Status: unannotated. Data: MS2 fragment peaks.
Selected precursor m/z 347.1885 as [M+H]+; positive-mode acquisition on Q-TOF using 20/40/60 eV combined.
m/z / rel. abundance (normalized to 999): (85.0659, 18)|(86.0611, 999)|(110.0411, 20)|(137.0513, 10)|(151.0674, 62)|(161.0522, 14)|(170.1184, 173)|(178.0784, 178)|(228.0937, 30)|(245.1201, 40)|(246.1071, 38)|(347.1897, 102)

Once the [M+H]+ adduct is accounted for, M = 347.1885 - 1.0073 = 346.1812 Da.
Taking C18H23FN4O2 from the 46 candidates at 10 ppm (+2.1 ppm error, RDBE 9).
Explaining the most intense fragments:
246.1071 C13H13FN3O+, loss of C5H11NO
245.1201 C13H14FN4+, loss of C5H10O2
178.0784 C9H9FN3+, loss of C9H15NO2
170.1184 C9H16NO2+, loss of C9H8FN3
86.0611 C4H8NO+, loss of C14H16FN3O
The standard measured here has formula C18H23FN4O2 and structure CC(C)(C)C(=O)NCCCC(=O)Nc1cc(F)ccc1-n1cccn1.
A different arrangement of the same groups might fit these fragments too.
